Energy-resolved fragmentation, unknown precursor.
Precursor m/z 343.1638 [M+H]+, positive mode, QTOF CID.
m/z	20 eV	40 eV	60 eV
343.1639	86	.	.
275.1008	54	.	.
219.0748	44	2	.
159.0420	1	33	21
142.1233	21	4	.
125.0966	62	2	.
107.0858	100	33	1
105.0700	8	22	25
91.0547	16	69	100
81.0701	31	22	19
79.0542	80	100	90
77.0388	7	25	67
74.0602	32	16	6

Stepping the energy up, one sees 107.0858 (C8H11+) lose its lead to 91.0547 (C7H7+).
Proposed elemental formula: C17H21F3N2O2
Which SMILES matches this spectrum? O=C(NCCc1cc(F)c(F)c(F)c1)NC1CCOC(C2CC2)C1
Name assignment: 1-(2-cyclopropyloxan-4-yl)-3-[2-(3,4,5-trifluorophenyl)ethyl]urea
